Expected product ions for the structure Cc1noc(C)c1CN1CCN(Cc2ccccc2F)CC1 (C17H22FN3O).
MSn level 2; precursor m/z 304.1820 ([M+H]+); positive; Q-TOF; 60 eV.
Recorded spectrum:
68.0497 (589); 83.0292 (106); 109.0451 (1000); 110.0597 (72)
